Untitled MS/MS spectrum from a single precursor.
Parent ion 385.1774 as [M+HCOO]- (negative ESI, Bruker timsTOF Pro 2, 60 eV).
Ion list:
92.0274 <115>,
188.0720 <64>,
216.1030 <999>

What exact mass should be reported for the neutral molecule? 340.1787. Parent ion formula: C21H25N2O5-. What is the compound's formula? C20H24N2O3. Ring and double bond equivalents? 10. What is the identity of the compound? N-[2-(hydroxymethyl)cyclohexyl]-3-[(pyridin-3-yl)methoxy]benzamide. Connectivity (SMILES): C1CCC(CO)C(NC(=O)c2cccc(OCc3cccnc3)c2)C1.
